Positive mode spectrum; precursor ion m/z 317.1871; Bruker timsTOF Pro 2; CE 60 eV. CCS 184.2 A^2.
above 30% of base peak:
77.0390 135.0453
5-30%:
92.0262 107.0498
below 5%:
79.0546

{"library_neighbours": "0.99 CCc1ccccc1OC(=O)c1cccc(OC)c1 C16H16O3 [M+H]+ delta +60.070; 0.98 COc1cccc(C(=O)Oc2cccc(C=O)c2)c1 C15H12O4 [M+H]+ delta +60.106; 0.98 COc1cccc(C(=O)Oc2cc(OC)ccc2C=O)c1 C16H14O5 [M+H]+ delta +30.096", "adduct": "[M+H]+", "formula": "C18H24N2O3", "groups": "amide; methoxy; benzene ring", "smiles": "C(NC(=O)c1ccc(OC)cc1)C(=O)NCCC1=CCCCC1"}
